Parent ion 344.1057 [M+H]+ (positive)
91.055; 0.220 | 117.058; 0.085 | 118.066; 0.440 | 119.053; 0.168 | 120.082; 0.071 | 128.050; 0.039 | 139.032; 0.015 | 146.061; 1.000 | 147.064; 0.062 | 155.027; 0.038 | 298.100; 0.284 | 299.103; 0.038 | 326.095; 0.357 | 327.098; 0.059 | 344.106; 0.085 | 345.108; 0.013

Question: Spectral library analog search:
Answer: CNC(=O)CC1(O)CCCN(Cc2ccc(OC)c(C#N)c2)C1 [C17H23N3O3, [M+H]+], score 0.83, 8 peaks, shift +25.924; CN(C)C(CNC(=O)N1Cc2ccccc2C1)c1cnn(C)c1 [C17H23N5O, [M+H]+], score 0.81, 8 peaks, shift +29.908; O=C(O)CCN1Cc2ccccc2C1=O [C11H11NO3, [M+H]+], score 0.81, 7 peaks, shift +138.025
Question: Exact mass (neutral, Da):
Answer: 343.0975
Question: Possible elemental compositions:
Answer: C19H18ClNO3 (+2.6 ppm), C12H20F3N3OS2 (-4.6 ppm), C12H12F3N7O2 (-5.9 ppm), C16H22ClNO3S (-7.2 ppm), C20H13N3O3 (+8.0 ppm); 81 CHNOPSFCl formulas within 10 ppm
Question: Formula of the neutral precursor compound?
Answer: C19H18ClNO3
Question: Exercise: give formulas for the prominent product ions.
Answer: 326.095 C19H17ClNO2+, 146.061 C9H8NO+, 118.066 C8H8N+
Question: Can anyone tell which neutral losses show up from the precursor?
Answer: H2O (water) to 326.095
Question: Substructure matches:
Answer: carboxylic acid, amide, benzene ring, aryl chloride
Question: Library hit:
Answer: 2-(4-chlorophenyl)-4-(2,3-dihydro-1H-isoindol-2-yl)-2-methyl-4-oxobutanoic acid
Question: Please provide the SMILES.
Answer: c1ccc2c(c1)CN(C(=O)CC(C)(C(=O)O)c1ccc(Cl)cc1)C2
Question: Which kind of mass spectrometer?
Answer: Bruker timsTOF Pro 2
Question: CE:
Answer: stepped 20/40/60 eV
Question: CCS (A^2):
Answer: 173.8
